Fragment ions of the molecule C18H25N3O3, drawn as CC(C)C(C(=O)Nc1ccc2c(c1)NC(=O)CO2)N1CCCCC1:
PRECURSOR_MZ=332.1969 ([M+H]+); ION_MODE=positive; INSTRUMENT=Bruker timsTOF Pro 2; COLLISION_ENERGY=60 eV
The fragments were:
{"mz": [84.0808,96.0809,98.0968,110.0968,124.1125,125.1203,135.0557,140.1440],
 "i": [0.31,0.02,0.03,0.34,0.04,0.18,0.03,1.00]}
Ion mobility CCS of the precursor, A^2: 187.2
